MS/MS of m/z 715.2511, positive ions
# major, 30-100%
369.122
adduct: [2M+Na]+
formula: C21H18N2O3
fragments: 369.122 C21H18N2NaO3+
instrument: Bruker timsTOF Pro 2
collision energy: 40 eV
ccs: 253.1
